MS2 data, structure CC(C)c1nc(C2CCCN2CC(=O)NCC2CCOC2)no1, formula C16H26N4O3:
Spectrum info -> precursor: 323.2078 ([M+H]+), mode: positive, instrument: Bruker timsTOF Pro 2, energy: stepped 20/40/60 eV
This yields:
# TALL (above 30% of base peak)
82.0650 [C5H8N+] / 211.1446 [C11H19N2O2+]
# MEDIUM (5-30%)
84.0808 [C5H10N+]
# SHORT (below 5%)
323.2074 [C16H27N4O3+]
CCS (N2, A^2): 181.2
